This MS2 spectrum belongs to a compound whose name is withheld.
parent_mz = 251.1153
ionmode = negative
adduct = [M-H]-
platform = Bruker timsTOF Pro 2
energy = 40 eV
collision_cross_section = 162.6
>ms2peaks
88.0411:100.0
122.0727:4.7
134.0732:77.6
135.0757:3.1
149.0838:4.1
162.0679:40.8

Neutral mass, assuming [M-H]-: 251.1153 + 1.0073 = 252.1226 Da.
11 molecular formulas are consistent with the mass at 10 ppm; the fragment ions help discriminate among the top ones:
C11H16N4O3 +1.3 ppm, 100%
C9H21N2O4P -5.2 ppm, 100%
C10H21ClN2O3 -5.9 ppm, 100%
Equal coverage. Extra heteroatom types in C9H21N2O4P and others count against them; C11H16N4O3 stands (+1.3 ppm, RDBE 6).
Main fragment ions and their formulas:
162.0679 C8H8N3O-, loss of C3H7NO2
149.0838 C7H9N4-, loss of C4H6O3
134.0732 C7H8N3-, loss of C4H7NO3
122.0727 C6H8N3-, loss of C5H7NO3
88.0411 C3H6NO2-, loss of C8H9N3O
Substructure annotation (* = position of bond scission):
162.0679 *C(=O)Cc1nc(C2CC2)nn1C
134.0732 *Cc1nc(C2CC2)nn1C
122.0727 *c1nc(C2CC2)nn1C
88.0411 *N(C)CC(=O)O
Compound: CN(CC(=O)O)C(=O)Cc1nc(C2CC2)nn1C; Formula: C11H16N4O3
